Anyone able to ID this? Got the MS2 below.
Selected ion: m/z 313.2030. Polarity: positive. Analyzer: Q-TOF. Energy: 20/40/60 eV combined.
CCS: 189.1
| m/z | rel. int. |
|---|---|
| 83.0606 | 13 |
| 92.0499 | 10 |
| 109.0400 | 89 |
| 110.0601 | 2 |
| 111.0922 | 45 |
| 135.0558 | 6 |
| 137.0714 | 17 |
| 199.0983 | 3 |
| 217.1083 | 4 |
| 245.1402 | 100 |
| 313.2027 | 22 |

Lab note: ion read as [M+H]+, so M = 313.2030 - 1.0073 = 312.1957 Da.
Exam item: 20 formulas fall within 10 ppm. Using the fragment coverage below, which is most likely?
C10H26ClFN8 +1.4 ppm, 73%
C15H25FN4O2 -1.4 ppm, 63%
C18H24N4O +2.3 ppm, 100%
Consensus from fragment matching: C18H24N4O (+2.3 ppm error, RDBE 9).
Formulas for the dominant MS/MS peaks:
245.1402 C13H17N4O+, loss of C5H8
137.0714 C7H9N2O+, loss of C11H16N2
111.0922 C6H11N2+, loss of C12H14N2O
109.0400 C5H5N2O+, loss of C13H20N2
83.0606 C4H7N2+, loss of C14H18N2O
Annotation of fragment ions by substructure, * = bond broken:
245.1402 *Nc1cccc(NC(=O)c2cc(C)nn2CC)c1
137.0714 *C(=O)c1cc(C)nn1CC
111.0922 *c1cc(C)nn1CC
109.0400 *C(=O)c1cc(C)nn1*
Compound: N-[3-(cyclopentylamino)phenyl]-1-ethyl-3-methyl-1H-pyrazole-5-carboxamide. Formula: C18H24N4O. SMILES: C1(Nc2cccc(NC(=O)c3cc(C)nn3CC)c2)CCCC1.
